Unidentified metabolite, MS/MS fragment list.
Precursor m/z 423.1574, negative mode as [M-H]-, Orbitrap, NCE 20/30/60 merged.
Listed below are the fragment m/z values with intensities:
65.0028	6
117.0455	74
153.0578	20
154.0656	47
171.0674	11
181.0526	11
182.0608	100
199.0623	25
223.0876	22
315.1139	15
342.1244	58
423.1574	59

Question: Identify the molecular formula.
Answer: C24H20N6O2
Question: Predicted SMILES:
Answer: Cc1ccc(-c2cc(C(=O)NCc3nncn3-c3ccccc3)c3c(C)noc3n2)cc1
